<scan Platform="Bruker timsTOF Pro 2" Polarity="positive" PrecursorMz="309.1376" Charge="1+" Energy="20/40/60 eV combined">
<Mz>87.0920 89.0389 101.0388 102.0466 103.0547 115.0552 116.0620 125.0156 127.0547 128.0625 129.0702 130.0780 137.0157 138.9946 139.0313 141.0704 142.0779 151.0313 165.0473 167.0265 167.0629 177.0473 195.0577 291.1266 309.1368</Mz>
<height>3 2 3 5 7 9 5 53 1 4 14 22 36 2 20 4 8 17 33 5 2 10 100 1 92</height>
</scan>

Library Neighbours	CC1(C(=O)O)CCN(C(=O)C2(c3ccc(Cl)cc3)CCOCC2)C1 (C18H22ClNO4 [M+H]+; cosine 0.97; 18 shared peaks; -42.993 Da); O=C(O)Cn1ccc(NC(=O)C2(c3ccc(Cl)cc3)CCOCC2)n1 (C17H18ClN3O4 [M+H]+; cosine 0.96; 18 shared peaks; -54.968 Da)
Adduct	[M+H]+
Neutral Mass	308.1292
Candidate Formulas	C8H19F3N4O5 (-1.4 ppm), C16H21ClN2O2 (+3.8 ppm), C11H21ClF4N2O (+8.0 ppm), C17H16N4O2 (+9.7 ppm); 35 CHNOPSFCl formulas within 10 ppm
Formula	C16H21ClN2O2
Fragments	195.0577 C11H12ClO+, 165.0473 C10H10Cl+, 137.0157 C8H6Cl+, 130.0780 C10H10+, 125.0156 C7H6Cl+
Smiles	NC1CCN(C(=O)C2(c3ccc(Cl)cc3)CCOCC2)C1
